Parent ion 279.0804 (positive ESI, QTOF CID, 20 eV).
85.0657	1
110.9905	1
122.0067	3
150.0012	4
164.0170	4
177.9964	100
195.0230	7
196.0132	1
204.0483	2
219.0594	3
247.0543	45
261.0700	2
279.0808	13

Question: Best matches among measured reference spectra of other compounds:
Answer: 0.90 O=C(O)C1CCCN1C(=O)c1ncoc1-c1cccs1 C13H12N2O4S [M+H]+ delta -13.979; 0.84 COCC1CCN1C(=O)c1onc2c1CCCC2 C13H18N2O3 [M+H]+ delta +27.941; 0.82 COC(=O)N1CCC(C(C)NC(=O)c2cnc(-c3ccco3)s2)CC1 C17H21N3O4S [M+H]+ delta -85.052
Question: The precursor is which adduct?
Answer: [M+H-CH3OH]+
Question: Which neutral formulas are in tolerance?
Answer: C14H24ClFS2 (+0.5 ppm), C12H12F2N6O2 (+1.2 ppm), C14H18N2O4S (+2.0 ppm), C9H16F2N6O2S (-9.7 ppm); 55 CHNOPSFCl formulas within 10 ppm
Question: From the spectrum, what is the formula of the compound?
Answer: C14H18N2O4S
Question: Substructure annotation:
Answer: amide; methoxy; thiophene
Question: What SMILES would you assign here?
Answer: CCC(NC(=O)c1ncoc1-c1cccs1)C(OC)OC
